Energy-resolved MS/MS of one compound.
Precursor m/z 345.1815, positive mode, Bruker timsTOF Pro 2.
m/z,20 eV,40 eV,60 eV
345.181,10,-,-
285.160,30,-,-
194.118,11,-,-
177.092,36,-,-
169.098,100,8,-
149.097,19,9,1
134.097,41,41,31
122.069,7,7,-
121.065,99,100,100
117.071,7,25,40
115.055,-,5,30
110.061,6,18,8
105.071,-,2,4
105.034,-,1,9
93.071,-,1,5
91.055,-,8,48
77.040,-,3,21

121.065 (C8H9O+) becomes the base peak at high energy, while 169.098 (C8H13N2O2+) holds that role at low energy.
{"adduct": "[M+H]+", "formula": "C19H24N2O4", "name": "methyl 2-[3-(3,5-dimethyl-1,2-oxazol-4-yl)propanamido]-2-phenylbutanoate", "smiles": "CCC(NC(=O)CCc1c(C)noc1C)(C(=O)OC)c1ccccc1"}
